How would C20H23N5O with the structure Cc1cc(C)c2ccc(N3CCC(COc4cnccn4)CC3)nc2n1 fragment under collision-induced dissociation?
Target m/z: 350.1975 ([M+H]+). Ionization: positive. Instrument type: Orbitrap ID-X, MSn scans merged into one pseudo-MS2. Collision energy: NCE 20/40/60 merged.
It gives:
strong (>30%): 350.197 [C20H24N5O+] 254.165 [C16H20N3+] 186.102 [C11H12N3+]
medium (5-30%): 226.134 [C14H16N3+] 200.118 [C12H14N3+] 175.087 [C10H11N2O+] 157.076 [C10H9N2+] 142.052 [C9H6N2+]
